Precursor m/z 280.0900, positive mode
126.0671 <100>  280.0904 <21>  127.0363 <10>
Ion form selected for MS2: [M+H]+
Monoisotopic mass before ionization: 279.0819
What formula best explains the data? C13H11F2N3O2
Give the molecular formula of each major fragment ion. 127.0363 C7H5F2+
Give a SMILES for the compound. Cc1cc(NC(=O)Cc2ccc(F)c(F)c2)nc(=O)[nH]1
Instrument: Bruker timsTOF Pro 2
Energy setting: 20 eV
Collision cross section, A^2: 163.9
